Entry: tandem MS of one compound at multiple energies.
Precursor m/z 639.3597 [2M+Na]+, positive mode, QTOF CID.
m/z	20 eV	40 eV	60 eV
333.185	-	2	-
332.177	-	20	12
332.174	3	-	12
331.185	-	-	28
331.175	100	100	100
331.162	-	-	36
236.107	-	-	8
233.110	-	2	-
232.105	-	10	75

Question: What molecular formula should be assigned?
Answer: C15H24N4O3
Question: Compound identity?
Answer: N-tert-butyl-4-(3-methyl-1,2-oxazole-5-amido)piperidine-1-carboxamide
Question: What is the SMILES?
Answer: Cc1cc(C(=O)NC2CCN(C(=O)NC(C)(C)C)CC2)on1
